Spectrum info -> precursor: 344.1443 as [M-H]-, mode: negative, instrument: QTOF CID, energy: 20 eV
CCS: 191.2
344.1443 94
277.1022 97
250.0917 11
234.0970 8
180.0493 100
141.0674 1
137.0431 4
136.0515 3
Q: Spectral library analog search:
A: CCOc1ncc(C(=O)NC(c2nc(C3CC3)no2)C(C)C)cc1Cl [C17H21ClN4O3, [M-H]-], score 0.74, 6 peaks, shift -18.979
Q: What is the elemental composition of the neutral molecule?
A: C18H23N3O2S
Q: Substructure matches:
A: amide, thiophene
Q: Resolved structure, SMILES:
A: c1(C2CC2C(=O)NC(c2nc(C3CC3)no2)C(C)C)sccc1C
